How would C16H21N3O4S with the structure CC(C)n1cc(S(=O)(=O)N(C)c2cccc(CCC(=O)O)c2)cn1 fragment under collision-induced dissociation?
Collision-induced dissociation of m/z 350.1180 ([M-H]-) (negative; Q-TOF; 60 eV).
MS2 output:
peak_mz,intensity,ion
63.9629,2,O2S-
67.0305,3,C3H3N2-
81.0584,26,
82.0179,4,
93.0460,7,C5H5N2-
101.9662,11,
102.9731,13,
105.0586,38,C7H7N-
109.0776,100,C6H9N2-
129.9839,15,C3H2N2O2S-
132.0815,64,C9H10N-
144.0820,5,C10H10N-
171.0928,4,
173.0393,7,C6H9N2O2S-
235.0523,2,
CCS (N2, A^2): 176.9
